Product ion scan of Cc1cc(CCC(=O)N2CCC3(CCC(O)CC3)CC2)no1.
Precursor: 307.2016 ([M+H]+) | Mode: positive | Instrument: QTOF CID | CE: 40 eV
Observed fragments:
```
110.061 : 29;
138.056 : 100;
170.155 : 38
```
CCS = 177.1
